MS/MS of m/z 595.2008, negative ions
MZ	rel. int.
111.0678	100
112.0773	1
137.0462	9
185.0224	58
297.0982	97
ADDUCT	[2M-H]-
FORMULA	C13H13F3N4O
SMILES	Cc1nc(CNC(=O)Cc2cccc(C(F)(F)F)c2)n[nH]1
INSTRUMENT	Bruker timsTOF Pro 2
COLLISION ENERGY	40 eV
CCS	223.7
